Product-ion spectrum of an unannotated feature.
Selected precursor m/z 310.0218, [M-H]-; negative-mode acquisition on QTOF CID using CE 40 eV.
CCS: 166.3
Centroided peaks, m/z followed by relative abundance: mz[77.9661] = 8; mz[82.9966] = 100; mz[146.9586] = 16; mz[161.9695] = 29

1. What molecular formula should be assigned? C13H13NO4S2
2. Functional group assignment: carboxylic acid, sulfonamide, benzene ring, thiophene
3. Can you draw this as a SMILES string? O=C(O)C(Cc1ccccc1)NS(=O)(=O)c1cccs1
